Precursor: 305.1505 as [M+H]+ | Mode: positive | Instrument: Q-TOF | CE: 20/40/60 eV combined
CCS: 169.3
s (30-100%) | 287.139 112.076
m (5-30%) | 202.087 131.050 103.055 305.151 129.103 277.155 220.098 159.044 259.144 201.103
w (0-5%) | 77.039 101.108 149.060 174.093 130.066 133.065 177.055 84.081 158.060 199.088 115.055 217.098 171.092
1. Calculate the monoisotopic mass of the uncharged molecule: 304.1423
2. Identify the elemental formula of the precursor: C16H21N2O4+
3. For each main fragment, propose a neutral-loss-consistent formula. 287.139 C16H19N2O3+, 202.087 C12H12NO2+, 131.050 C9H7O+, 112.076 C6H10NO+, 103.055 C8H7+
4. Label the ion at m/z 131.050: C9H7O+
5. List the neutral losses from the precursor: H2O (water) to 287.139
6. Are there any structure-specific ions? 77.039 = phenyl
7. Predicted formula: C16H20N2O4
8. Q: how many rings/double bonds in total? 8
9. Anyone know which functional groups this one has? carboxylic acid, amide, lactam, benzene ring, piperazine
10. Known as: 2-[3-(2,2-dimethyl-3-oxopiperazin-1-yl)-3-oxopropyl]benzoic acid
11. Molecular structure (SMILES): CC1(C)C(=O)NCCN1C(=O)CCc1ccccc1C(=O)O
